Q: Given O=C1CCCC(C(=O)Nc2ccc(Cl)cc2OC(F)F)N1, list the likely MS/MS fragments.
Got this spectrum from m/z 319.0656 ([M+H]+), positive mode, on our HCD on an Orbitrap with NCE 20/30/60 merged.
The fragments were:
LOW ABUNDANCE [below 5%]: [55.0542 [C4H7+]]
LESS ABUNDANT [5-30%]: [70.0651 [C4H8N+], 180.9840, 162.9734, 319.0655 [C13H14ClF2N2O3+]]
ABUNDANT [above 30% of base peak]: [98.0598 [C5H8NO+], 55.0179 [C3H3O+]]
